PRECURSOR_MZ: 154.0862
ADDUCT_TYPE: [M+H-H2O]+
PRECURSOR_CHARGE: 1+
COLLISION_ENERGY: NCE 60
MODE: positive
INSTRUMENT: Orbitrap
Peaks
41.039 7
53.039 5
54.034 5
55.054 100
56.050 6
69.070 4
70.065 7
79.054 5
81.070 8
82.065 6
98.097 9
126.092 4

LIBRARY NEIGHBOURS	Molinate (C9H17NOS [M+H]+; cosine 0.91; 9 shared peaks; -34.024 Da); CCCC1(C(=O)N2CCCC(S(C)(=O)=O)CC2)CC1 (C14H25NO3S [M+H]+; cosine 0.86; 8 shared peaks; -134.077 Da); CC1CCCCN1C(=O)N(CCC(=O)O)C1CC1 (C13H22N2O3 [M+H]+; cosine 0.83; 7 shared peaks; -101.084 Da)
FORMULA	C8H13NO3
FRAGMENTS	98.097 C6H12N+, 81.070 C6H9+, 70.065 C4H8N+, 55.054 C4H7+, 41.039 C3H5+
SMILES	O=C(O)CC1CCCCNC1=O
NAME	2-(2-oxoazepan-3-yl)acetic acid
